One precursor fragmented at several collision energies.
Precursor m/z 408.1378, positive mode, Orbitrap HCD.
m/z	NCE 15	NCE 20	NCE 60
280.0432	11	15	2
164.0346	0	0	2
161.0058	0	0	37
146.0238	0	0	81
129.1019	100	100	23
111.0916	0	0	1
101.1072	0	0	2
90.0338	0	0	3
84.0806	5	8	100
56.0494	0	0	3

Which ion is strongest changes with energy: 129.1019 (C6H13N2O+) at the low end, 84.0806 (C5H10N+) at the high end.
- Note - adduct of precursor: [M+H]+
- Fragment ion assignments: 280.0432 C16H10NO2S+; 161.0058 C9H5OS+; 146.0238 C8H4NO2+; 129.1019 C6H13N2O+; 84.0806 C5H10N+
- What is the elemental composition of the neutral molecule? C22H21N3O3S
- Translate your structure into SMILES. O=C(Nc1ccccc1C(=O)NC1CCCCNC1=O)c1cc2ccccc2s1
- Compound: ANA-12
